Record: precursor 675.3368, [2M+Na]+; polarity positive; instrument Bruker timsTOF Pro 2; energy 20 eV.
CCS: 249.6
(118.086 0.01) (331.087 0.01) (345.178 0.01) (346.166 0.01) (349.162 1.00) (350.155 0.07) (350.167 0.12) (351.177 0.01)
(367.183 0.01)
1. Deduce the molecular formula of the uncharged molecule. C18H22N4O2
2. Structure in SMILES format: n1ccc(-n2ncc3c2CC(C)(C)CN(C(=O)C(O)C=C)C3)cc1
